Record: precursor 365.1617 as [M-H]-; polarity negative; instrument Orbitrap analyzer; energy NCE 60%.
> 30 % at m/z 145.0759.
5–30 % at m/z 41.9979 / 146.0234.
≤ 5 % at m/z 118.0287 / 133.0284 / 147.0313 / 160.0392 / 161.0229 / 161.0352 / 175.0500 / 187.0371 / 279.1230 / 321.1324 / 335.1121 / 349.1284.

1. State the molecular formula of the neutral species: C20H22N4O3
2. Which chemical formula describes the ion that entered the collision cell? C20H21N4O3-
3. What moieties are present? methoxy; aniline nitrogen; benzene ring
4. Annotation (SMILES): c1c(C)cc(C)cc1Nc1nc(=O)c(Cc2ccc(OC)c(OC)c2)n[nH]1
